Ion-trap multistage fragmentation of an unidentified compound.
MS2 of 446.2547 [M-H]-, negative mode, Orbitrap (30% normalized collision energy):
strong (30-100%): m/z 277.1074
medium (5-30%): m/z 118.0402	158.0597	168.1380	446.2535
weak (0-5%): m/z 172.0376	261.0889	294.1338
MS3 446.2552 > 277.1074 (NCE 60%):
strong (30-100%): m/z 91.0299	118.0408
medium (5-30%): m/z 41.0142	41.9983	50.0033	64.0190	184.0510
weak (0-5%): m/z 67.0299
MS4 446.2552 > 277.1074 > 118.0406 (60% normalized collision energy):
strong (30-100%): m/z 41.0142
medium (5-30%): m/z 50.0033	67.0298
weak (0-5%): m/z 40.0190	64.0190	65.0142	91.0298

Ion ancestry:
C26H32N5O2- -(C10H19NO)-> C16H13N4O- -(C10H9NO)-> C6H4N3-
FORMULA	C26H33N5O2
SMILES	CC(C)C1CCC(C(=O)NC(Cc2ccccc2)C(=O)NCc2nnc3ccccn23)CC1
